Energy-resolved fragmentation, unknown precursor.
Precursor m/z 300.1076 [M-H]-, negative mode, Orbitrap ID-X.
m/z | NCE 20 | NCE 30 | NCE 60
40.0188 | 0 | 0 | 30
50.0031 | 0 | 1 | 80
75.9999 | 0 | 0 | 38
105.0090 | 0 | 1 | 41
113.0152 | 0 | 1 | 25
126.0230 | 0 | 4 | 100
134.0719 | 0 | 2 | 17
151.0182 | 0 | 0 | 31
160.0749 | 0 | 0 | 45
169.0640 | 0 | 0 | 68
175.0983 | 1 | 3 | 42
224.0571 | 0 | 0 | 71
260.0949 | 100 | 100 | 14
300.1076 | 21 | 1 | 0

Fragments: 260.0949 C12H11FN5O-; 175.0983 C9H11N4-; 160.0749 C8H8N4-; 105.0090 C5HN2O-; 75.9999 C2F2N-; 50.0031 C3N-; 40.0188 C2H2N-
Formula: C12H14F3N5O
Smiles: FC(F)(F)CNC(=O)c1cc(-c2c(C)nn(C)c2C)n[nH]1
